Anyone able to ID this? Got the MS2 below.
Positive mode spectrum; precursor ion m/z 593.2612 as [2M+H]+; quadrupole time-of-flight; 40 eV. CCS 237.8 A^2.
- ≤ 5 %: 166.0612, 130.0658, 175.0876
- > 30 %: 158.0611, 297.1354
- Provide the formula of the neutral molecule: C16H16N4O2
- Enter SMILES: Cc1ccc2cc(C(=O)NCc3nnc(C4CC4)o3)[nH]c2c1
